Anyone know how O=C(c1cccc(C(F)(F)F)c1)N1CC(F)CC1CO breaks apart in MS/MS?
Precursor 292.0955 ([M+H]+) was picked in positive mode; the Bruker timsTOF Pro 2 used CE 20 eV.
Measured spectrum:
173.022,"100" 292.096,"78"[C13H14F4NO2+] 102.072,"59"[C5H9FN+] 274.086,"52"[C13H12F4NO+] 82.066,"5"[C5H8N+] 145.027,"3"[C7H4F3+]
Collision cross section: 160.8
